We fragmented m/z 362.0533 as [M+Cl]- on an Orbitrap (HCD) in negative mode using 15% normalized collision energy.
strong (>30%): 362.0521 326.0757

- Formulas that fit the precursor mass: C17H14FN3OS (-0.8 ppm), C11H14ClN7O3 (-2.3 ppm), C14H12F3N3O3 (+2.5 ppm), C18H15FNO2P (+4.4 ppm); 35 CHNOPSFCl formulas within 5 ppm
- Which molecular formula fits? C17H14FN3OS
- Proposed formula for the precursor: C17H14ClFN3OS-
- Annotated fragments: 326.0757 C17H13FN3OS-
- Tentative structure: O=C(NCc1cccnc1-c1cccs1)Nc1ccccc1F
